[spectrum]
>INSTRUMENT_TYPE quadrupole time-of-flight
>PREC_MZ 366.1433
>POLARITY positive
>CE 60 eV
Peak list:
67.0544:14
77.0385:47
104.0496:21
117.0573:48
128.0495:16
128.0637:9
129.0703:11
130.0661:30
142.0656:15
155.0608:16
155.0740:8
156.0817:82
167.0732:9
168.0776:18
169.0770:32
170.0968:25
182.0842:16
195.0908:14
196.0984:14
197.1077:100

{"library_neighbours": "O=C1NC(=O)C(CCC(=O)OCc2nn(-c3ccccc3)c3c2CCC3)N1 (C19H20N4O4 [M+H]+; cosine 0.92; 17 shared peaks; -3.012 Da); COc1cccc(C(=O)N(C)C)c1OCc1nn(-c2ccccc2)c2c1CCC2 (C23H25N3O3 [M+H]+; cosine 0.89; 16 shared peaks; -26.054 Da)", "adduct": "[M+Na]+", "candidate_formulas": "C14H28F2NO2PS (-1.6 ppm), C18H21N3O4 (+2.5 ppm), C17H26ClNO4 (-2.8 ppm), C11H26FN5O2S2 (+8.4 ppm); 50 CHNOPSFCl formulas within 10 ppm", "formula": "C18H21N3O4", "fragments": "197.1077 C13H13N2+, 182.0842 C12H10N2+, 169.0770 C11H9N2+, 104.0496 C7H6N+, 77.0385 C6H5+", "smiles": "COC(=O)N(C)CC(=O)OCc1nn(-c2ccccc2)c2c1CCC2"}
